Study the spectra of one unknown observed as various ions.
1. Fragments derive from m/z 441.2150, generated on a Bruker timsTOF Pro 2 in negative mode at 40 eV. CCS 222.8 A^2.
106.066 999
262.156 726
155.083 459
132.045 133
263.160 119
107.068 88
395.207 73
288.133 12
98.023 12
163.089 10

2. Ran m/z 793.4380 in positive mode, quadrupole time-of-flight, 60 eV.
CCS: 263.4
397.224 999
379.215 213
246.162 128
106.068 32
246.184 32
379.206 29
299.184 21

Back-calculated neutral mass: 396.2168 from 441.2150 as [M+HCOO]-, 396.2154 from 793.4380 as [2M+H]+.
1. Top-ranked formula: C22H28N4O3
2. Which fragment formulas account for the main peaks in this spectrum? from the [2M+H]+ precursor, 397.224 C22H29N4O3+, 246.162 C14H20N3O+
3. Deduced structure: Cc1ccncc1CC(=O)NCC1(O)CCN(C(=O)Cc2cnccc2C)CC1
